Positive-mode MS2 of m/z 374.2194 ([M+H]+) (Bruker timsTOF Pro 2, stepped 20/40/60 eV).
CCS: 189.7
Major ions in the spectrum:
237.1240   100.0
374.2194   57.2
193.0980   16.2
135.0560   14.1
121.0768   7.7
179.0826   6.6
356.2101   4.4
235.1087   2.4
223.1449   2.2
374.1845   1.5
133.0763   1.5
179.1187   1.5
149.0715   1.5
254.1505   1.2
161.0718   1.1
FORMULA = C19H27N5O3
SMILES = c12c[nH]nc1CCCN(C(=O)c1nn(CCOC)c3c1CC(C)OC3C)C2
